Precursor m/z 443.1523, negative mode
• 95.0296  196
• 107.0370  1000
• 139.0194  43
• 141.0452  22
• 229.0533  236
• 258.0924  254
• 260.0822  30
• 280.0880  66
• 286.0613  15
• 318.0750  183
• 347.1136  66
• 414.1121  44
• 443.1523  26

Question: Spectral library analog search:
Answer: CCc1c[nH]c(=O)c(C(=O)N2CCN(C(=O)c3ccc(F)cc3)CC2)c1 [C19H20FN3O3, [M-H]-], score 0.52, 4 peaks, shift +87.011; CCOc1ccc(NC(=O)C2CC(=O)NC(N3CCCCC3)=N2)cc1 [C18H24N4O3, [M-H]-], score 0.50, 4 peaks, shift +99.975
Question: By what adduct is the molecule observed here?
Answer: [M-H]-
Question: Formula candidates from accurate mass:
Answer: C25H21FN4O3 (-0.4 ppm), C18H27F3O9 (-2.6 ppm), C13H29F4N4O4PS (+2.8 ppm), C12H25F5N6O4S (+4.0 ppm); 112 CHNOPSFCl formulas within 5 ppm
Question: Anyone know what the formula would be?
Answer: C25H21FN4O3
Question: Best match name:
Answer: N-(4-ethoxyphenyl)-5-[(2-fluorobenzoyl)amino]-1-phenyl-1H-pyrazole-4-carboxamide
Question: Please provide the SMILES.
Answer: CCOc1ccc(NC(=O)c2cnn(-c3ccccc3)c2NC(=O)c2ccccc2F)cc1
Question: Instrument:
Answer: Orbitrap ID-X
Question: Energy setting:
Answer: 45% (normalized)
